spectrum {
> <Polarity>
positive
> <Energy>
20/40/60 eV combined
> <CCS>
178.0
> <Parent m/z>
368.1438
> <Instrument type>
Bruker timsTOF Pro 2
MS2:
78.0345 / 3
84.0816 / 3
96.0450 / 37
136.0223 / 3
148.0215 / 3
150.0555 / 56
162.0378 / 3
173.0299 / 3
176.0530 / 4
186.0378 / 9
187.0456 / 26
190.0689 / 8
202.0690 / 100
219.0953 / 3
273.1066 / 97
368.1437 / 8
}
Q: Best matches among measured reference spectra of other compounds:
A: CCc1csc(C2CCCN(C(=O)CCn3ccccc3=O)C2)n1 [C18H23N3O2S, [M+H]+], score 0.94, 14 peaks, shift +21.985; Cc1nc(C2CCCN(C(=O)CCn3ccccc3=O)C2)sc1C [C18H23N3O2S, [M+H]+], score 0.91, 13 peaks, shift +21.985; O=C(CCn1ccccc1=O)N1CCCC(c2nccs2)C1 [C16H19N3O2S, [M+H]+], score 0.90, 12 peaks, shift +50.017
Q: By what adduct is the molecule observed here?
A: [M+H]+
Q: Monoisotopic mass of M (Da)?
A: 367.1354
Q: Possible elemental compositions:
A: C20H21N3O2S (+2.9 ppm), C11H24F3N3O5S (-6.4 ppm), C13H22FN3O8 (-7.0 ppm); 84 CHNOPSFCl formulas within 10 ppm
Q: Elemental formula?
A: C20H21N3O2S
Q: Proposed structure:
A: O=C(CCn1ccccc1=O)N1CCCC(c2nc3ccccc3s2)C1
